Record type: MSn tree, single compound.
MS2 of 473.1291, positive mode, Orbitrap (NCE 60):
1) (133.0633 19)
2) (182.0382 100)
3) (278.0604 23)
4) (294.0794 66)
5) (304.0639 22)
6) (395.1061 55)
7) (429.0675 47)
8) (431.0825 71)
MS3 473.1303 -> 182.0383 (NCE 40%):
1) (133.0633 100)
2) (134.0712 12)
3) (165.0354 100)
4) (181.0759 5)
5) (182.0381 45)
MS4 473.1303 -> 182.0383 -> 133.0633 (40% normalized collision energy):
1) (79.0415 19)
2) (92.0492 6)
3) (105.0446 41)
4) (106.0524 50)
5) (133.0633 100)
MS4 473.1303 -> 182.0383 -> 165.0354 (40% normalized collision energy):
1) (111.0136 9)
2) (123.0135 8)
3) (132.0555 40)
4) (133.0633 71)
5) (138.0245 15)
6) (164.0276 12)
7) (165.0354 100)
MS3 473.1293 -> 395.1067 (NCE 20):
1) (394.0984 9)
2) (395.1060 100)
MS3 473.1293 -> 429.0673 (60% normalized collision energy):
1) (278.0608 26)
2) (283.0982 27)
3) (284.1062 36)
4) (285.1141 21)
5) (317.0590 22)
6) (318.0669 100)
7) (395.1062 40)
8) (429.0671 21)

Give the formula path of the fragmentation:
C27H23Cl2N4+ -(C3H7Cl)-> C24H16ClN4+
C27H23Cl2N4+ -(C3H8)-> C24H15Cl2N4+
Which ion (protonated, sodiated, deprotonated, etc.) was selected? [M+H]+
Assigned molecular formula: C27H22Cl2N4
Can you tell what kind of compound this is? Diazanaphthalenes / Benzodiazines
Propose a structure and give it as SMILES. CC(C)N=c1cc2n(-c3ccc(Cl)cc3)c3ccccc3nc-2cc1Nc1ccc(Cl)cc1
Name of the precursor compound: clofazimine
